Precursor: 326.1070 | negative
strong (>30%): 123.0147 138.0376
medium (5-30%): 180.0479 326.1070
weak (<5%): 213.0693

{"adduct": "[M-H]-", "neutral_mass": "327.1154", "formula": "C16H17N5OS", "fragments": "180.0479 C9H10NOS-, 138.0376 C7H8NS-, 123.0147 C6H5NS-", "name": "3-({IMIDAZO[1,2-A]PYRAZIN-3-YL}AMINO)-N-[4-(METHYLSULFANYL)PHENYL]PROPANAMIDE", "smiles": "n1ccn2c(NCCC(=O)Nc3ccc(SC)cc3)cnc2c1", "instrument": "Orbitrap ID-X", "collision_energy": "merged NCE 20/30/60"}
